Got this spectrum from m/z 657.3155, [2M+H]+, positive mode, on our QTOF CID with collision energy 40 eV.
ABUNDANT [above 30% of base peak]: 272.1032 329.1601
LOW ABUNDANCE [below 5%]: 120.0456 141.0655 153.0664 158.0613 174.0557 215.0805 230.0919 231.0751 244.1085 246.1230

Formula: C17H20N4O3
Groups: amide; aniline nitrogen; benzene ring; pyrimidine
Smiles: n1(C)c(=O)cc(CNc2ccccc2C(=O)NC2CC2)n(C)c1=O
Name: N-cyclopropyl-2-{[(1,3-dimethyl-2,6-dioxo-1,2,3,6-tetrahydropyrimidin-4-yl)methyl]amino}benzamide
